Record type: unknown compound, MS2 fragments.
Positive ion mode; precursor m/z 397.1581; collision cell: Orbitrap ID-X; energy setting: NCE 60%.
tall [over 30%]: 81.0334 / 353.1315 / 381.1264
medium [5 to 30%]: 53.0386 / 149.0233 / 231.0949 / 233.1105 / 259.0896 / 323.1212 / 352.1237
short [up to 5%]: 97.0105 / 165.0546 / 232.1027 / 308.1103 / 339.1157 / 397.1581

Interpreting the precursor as [M+H]+ gives M = 397.1581 - 1.0073, i.e. 396.1508 Da.
Of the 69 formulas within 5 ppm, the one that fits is C22H24N2O3S (+0.2 ppm, RDBE 12).
Interpreting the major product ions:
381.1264 C21H21N2O3S+, loss of CH4
353.1315 C20H21N2O2S+, loss of C2H4O
323.1212 C19H19N2OS+, loss of C3H6O2 (methyl acetate or propionic acid)
259.0896 C14H15N2OS+, loss of C8H10O2
233.1105 C13H17N2S+, loss of C9H8O3
231.0949 C13H15N2S+, loss of C9H10O3
149.0233 C8H5O3+, loss of C14H20N2S
Confirmed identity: (3-amino-6-ethyl-5,6,7,8-tetrahydrothieno[2,3-b]quinolin-2-yl)(2,5-dimethoxyphenyl)methanone, C22H24N2O3S, CCC1CCc2nc3sc(C(=O)c4cc(OC)ccc4OC)c(N)c3cc2C1
